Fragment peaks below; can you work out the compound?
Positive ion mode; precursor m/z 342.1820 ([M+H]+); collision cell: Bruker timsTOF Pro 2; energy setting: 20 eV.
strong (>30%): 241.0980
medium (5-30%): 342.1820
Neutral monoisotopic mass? 341.1739. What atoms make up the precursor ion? C19H24N3O3+. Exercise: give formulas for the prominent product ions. 241.0980 C14H13N2O2+. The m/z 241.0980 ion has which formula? C14H13N2O2+. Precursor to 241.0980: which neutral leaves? C5H11NO. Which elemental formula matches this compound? C19H23N3O3. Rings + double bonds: 10. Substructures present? amide, benzene ring, pyrimidine. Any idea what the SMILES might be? O=C(CCc1nc2ccccc2c(=O)n1C1CC1)NCC1CCCO1.
